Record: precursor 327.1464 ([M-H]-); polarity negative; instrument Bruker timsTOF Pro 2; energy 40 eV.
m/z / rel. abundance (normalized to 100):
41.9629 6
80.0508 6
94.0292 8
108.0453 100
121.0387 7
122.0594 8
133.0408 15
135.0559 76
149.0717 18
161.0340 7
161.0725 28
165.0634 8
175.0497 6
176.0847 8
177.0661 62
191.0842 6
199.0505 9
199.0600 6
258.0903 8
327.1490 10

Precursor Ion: C17H19N4O3-
Formula: C17H20N4O3
Rdbe: 10
Groups: amide; phenol; methoxy; aniline nitrogen; pyridine; piperazine
Name: 4-[4-(4-methoxypyridin-2-yl)piperazine-1-carbonyl]-6-methylpyridin-2-ol
Smiles: c1c(OC)ccnc1N1CCN(C(=O)c2cc(C)nc(O)c2)CC1
